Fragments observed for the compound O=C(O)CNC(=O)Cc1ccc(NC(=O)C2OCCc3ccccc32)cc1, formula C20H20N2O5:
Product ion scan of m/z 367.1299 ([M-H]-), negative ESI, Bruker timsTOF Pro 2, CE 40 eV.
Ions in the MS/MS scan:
(74.024 100)
(104.050 20)
(132.046 24)
(158.025 12)
(236.106 7)
(266.117 2)
(292.100 20)
Ion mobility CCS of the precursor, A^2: 184.3
